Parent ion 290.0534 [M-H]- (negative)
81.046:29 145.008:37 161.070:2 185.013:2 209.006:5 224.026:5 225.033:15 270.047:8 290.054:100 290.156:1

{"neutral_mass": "291.0602", "candidate_formulas": "C9H11F2N5O2S (+1.8 ppm), C12H16ClFNO2P (+5.3 ppm), C16H12ClF2N (-6.7 ppm), C11H10ClN7O (-9.8 ppm); 46 CHNOPSFCl formulas within 10 ppm", "formula": "C9H11F2N5O2S", "fragments": "270.047 C9H9FN5O2S-; 225.033 C7H7N5O2S-; 224.026 C7H6N5O2S-; 145.008 C4H5N2O2S-; 81.046 C4H5N2-", "smiles": "Cn1cc(S(=O)(=O)Nc2ccn(CC(F)F)n2)cn1", "instrument": "Bruker timsTOF Pro 2", "collision_energy": "stepped 20/40/60 eV", "ccs": "162.2"}
